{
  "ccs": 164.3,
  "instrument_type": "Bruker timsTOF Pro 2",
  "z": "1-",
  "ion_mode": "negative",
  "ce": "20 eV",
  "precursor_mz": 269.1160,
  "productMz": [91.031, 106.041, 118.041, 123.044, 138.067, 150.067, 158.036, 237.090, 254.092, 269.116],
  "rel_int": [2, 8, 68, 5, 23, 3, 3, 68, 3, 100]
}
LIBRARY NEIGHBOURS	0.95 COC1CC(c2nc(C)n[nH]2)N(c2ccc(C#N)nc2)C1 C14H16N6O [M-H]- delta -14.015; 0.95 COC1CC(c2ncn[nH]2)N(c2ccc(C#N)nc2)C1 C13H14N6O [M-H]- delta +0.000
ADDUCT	[M-H]-
CANDIDATE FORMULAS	C13H14N6O (+1.4 ppm), C12H24ClFOS (+4.6 ppm), C8H14F4N6 (+6.2 ppm); 25 CHNOPSFCl formulas within 10 ppm
FORMULA	C13H14N6O
SMILES	COC1CC(c2ncn[nH]2)N(c2cc(C#N)ccn2)C1
